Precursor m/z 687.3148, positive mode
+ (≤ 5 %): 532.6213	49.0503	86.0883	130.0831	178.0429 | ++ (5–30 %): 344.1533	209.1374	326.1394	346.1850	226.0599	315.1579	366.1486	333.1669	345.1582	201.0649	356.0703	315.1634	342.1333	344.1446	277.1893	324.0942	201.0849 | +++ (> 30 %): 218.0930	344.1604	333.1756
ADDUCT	[2M+H]+
FORMULA	C18H21N3O4
FRAGMENTS	344.1604 C18H22N3O4+, 226.0599 C12H8N3O2+, 218.0930 C11H12N3O2+, 201.0649 C11H9N2O2+
GROUPS	carboxylic acid, amide, benzene ring, pyrazole
NAME	1-(3-{[2-(oxan-2-yl)acetamido]methyl}phenyl)-1H-pyrazole-3-carboxylic acid
SMILES	O=C(CC1CCCCO1)NCc1cccc(-n2ccc(C(=O)O)n2)c1
INSTRUMENT	Bruker timsTOF Pro 2
COLLISION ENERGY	40 eV
CCS	247.5
